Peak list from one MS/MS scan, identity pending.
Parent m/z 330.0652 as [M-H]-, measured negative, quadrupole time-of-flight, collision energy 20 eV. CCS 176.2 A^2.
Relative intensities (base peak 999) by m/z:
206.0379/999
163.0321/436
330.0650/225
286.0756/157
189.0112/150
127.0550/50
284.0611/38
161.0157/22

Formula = C16H14ClN3O3
Smiles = O=C(O)Cn1ccc(NC(=O)C2C3Cc4c(Cl)cccc4C32)n1
Name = 2-(3-{5-chloro-1H,1aH,6H,6aH-cyclopropa[a]indene-1-amido}-1H-pyrazol-1-yl)acetic acid
